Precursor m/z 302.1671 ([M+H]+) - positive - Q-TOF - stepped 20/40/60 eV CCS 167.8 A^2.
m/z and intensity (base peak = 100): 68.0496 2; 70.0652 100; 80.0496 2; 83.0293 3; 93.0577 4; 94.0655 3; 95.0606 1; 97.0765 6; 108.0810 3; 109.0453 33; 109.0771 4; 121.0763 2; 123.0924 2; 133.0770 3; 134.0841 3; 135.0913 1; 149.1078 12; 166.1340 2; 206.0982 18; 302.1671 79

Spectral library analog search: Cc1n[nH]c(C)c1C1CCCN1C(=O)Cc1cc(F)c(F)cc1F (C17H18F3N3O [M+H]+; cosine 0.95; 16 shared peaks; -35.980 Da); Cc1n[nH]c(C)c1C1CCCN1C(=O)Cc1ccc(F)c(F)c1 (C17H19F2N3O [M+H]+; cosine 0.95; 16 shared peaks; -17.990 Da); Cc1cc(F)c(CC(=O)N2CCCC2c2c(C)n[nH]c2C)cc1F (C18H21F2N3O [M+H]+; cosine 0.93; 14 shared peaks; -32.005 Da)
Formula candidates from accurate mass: C17H20FN3O (+2.6 ppm), C7H21F2N9S (-3.5 ppm), C16H25ClFNO (-3.5 ppm), C9H19N9O3 (-4.2 ppm), C17H23N3S (-4.8 ppm); 20 CHNOPSFCl formulas within 10 ppm
Anyone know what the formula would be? C17H20FN3O
Major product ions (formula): 206.0982 C12H13FNO+, 149.1078 C9H13N2+, 109.0453 C7H6F+, 97.0765 C5H9N2+, 94.0655 C6H8N+, 93.0577 C6H7N+, 70.0652 C4H8N+
Indicative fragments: 109.0453 = fluorobenzyl; 70.0652 = pyrrolinium (proline/pyrrolidine immonium)
Candidate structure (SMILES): Cc1n[nH]c(C)c1C1CCCN1C(=O)Cc1cccc(F)c1
